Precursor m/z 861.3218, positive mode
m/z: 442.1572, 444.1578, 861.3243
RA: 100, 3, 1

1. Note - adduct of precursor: [2M+Na]+
2. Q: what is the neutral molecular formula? C24H25N3O2S
3. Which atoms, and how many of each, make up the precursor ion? C48H50N6NaO4S2+
4. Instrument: Bruker timsTOF Pro 2
5. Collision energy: 20/40/60 eV combined
6. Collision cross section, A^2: 286.2
